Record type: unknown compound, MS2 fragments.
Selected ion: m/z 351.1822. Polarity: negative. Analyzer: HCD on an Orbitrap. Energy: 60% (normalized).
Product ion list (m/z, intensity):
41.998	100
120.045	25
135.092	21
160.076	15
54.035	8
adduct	[M-H]-
formula	C20H24N4O2
groups	amide; benzene ring; pyrazole
smiles	Cn1nc2c(c1CNC(=O)c1cccc(C(=O)NC3CC3)c1)CCCC2
